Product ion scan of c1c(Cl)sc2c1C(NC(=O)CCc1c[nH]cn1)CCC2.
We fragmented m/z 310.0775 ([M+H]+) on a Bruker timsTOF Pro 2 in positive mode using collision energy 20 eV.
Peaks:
| ProductMz | Int. | label |
| :-: | :-: | :-: |
| 123.056 | 65 | C6H7N2O+ |
| 140.083 | 91 | C6H10N3O+ |
| 171.004 | 100 | C8H8ClS+ |
| 310.078 | 23 | C14H17ClN3OS+ |
CCS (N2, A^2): 178.0
